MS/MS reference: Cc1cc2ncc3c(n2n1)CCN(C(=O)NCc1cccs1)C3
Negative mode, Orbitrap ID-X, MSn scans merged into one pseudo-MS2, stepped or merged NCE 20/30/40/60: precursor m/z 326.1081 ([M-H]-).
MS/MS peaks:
strong (>30%): 187.0985 [C10H11N4-] 132.0568 [C7H6N3-] 160.0881 [C9H10N3-]
medium (5-30%): 158.0723 [C9H8N3-] 106.0411 78.0349
